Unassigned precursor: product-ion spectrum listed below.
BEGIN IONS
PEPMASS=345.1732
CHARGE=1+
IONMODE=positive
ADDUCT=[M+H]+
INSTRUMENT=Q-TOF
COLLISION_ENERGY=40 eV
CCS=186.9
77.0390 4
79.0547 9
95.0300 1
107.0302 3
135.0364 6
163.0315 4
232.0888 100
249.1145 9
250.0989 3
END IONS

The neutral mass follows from [M+H]+ as 345.1732 - 1.0073 = 344.1659 Da.
formula_candidates=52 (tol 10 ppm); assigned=C18H21FN4O2; error=+3.1 ppm; rdbe=10
Top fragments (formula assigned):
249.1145 C12H14FN4O+, loss of C6H8O
232.0888 C12H11FN3O+, loss of C6H11NO
79.0547 C6H7+, loss of C12H15FN4O2
77.0390 C6H5+, loss of C12H17FN4O2; phenyl
For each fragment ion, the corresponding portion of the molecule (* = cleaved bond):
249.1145 *NC(=O)c1nc(C(C)C)n(-c2cccc(F)c2)n1
232.0888 *C(=O)c1nc(C(C)C)n(-c2cccc(F)c2)n1
79.0547 *CC1C=CC(*)C1
77.0390 *c1cccc(*)c1
The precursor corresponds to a C18H21FN4O2 species with structure CC(C)c1nc(C(=O)NC2C=CC(CO)C2)nn1-c1cccc(F)c1.
